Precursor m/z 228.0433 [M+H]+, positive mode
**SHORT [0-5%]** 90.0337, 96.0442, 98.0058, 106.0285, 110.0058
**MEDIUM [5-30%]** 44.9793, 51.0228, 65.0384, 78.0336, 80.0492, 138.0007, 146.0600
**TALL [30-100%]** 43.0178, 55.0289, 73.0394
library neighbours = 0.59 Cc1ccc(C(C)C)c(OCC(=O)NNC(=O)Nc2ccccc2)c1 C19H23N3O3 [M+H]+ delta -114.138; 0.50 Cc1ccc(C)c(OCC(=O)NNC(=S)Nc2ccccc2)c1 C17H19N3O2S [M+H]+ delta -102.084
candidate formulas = C6H11F2N3S2 (-1.0 ppm), C8H9N3O3S (-1.9 ppm), C6H3F2N7O (-3.0 ppm); 11 CHNOPSFCl formulas within 5 ppm
formula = C8H9N3O3S
fragments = 138.0007 C6H4NOS+; 78.0336 C5H4N+; 73.0394 C2H5N2O+; 55.0289 C2H3N2+; 43.0178 C2H3O+
smiles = NNC(=O)CSc1ccccc1[N+](=O)[O-]
instrument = Orbitrap ID-X
collision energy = NCE 60%
